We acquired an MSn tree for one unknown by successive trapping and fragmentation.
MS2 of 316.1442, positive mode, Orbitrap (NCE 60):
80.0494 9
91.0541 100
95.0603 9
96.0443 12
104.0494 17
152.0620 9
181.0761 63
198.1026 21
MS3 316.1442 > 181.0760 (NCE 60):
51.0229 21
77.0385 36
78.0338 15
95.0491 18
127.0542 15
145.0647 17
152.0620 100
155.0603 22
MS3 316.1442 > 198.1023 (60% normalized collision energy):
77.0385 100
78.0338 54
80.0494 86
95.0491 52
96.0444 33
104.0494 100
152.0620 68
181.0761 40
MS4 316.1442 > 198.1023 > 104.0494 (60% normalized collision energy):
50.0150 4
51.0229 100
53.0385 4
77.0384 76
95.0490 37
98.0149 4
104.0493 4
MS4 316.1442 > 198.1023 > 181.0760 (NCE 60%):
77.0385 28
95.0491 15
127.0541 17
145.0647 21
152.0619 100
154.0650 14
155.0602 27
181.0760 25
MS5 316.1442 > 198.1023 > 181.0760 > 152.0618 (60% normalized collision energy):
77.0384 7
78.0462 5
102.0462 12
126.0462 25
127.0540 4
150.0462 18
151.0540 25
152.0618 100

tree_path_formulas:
C20H18N3O+ -(C8H9NO)-> C12H9N2+
C20H18N3O+ -(C8H6O)-> C12H12N3+ -(C5H6N2)-> C7H6N+
C20H18N3O+ -(C8H6O)-> C12H12N3+ -(H3N)-> C12H9N2+ -(HN2)-> C12H8+
Adduct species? [M+H]+
What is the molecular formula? C20H17N3O
What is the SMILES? O=C(Cc1ccccc1)NN=C(c1ccccc1)c1cccnc1
